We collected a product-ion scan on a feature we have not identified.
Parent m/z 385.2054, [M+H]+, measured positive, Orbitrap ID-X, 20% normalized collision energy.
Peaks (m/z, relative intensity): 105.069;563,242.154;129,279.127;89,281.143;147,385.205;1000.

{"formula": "C21H28N4OS", "smiles": "Cc1ccc(CN(Cc2cc(=O)n3nc(C(C)C)sc3n2)CC(C)C)cc1"}
